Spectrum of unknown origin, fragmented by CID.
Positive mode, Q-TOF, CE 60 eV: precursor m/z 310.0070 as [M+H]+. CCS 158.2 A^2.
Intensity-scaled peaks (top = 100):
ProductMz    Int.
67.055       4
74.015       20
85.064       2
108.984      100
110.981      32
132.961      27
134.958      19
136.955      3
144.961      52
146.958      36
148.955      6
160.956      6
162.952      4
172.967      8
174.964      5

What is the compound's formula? C11H13Cl2NO3S
Compound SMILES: O=S(=O)(NCC1CCCO1)c1c(Cl)cccc1Cl
